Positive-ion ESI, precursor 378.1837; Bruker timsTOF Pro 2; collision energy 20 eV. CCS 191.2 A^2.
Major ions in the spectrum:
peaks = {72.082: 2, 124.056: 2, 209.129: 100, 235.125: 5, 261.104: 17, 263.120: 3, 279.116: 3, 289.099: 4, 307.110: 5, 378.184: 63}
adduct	[M+H]+
neutral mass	377.1751
precursor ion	C19H25FN3O4+
fragments	307.110 C15H16FN2O4+; 261.104 C14H14FN2O2+; 235.125 C13H16FN2O+
neutral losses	C4H9N (pyrrolidine) to 307.110
formula	C19H24FN3O4
rdbe	9
groups	carboxylic acid, amide, urea, benzene ring, piperidine, pyrrolidine, aryl fluoride
name	2-(2-fluorophenyl)-2-{[1-(pyrrolidine-1-carbonyl)piperidin-3-yl]formamido}acetic acid
smiles	O=C(NC(C(=O)O)c1ccccc1F)C1CCCN(C(=O)N2CCCC2)C1
